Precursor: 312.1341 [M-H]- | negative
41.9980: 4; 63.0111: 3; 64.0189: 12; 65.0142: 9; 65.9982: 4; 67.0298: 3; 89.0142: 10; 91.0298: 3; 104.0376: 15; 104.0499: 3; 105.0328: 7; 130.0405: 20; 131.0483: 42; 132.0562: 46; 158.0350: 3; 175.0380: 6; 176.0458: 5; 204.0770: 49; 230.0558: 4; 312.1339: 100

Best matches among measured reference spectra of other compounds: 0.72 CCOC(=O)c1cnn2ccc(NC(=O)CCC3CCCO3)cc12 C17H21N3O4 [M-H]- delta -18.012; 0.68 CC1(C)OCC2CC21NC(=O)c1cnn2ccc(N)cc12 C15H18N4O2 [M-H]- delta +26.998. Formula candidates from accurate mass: C12H19F4N3O2 (+0.1 ppm), C17H22ClF2N (+1.6 ppm), C10H24FN5OS2 (+2.4 ppm), C17H19N3O3 (-4.0 ppm), C9H21ClFN7O2 (-5.0 ppm); 18 CHNOPSFCl formulas within 5 ppm. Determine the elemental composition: C17H19N3O3. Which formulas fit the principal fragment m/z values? 204.0770 C10H10N3O2-, 176.0458 C8H6N3O2-, 175.0380 C8H5N3O2-, 132.0562 C7H6N3-, 131.0483 C7H5N3-, 130.0405 C7H4N3-, 64.0189 C4H2N-, 41.9980 CNO-. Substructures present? ester; amide; pyridine; pyrazole. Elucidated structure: CCOC(=O)c1cnn2ccc(NC(=O)C3CC=CCC3)cc12. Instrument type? Orbitrap ID-X, MSn scans merged into one pseudo-MS2. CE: NCE 20/40/45/60 merged.
